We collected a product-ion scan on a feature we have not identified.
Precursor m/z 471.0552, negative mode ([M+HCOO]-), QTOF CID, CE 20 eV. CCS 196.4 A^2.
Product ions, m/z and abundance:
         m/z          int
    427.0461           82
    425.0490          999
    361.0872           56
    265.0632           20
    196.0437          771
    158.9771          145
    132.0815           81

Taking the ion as [M+HCOO]-, the neutral mass is 471.0552 - 44.9982 = 426.0570 Da.
Elemental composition C19H20Cl2N2O3S (-0.4 ppm, RDBE 10), picked from 329 formulas within 10 ppm.
Which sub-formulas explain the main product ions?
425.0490 C19H19Cl2N2O3S-, loss of formic acid from the adduct (CH2O2)
361.0872 C19H19Cl2N2O-, loss of CH2O4S
196.0437 C9H10NO2S-, loss of C11H11Cl2NO3
158.9771 C7H5Cl2-, loss of C13H16N2O5S
132.0815 C9H10N-, loss of C11H11Cl2NO5S
Each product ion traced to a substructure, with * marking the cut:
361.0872 *CCN(Cc1ccccc1*)C(=O)NC(C)Cc1c(Cl)cccc1Cl
196.0437 *N1CCS(=O)(=O)c2ccccc2C1
158.9771 *Cc1c(Cl)cccc1Cl
Correct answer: CC(Cc1c(Cl)cccc1Cl)NC(=O)N1CCS(=O)(=O)c2ccccc2C1 with formula C19H20Cl2N2O3S
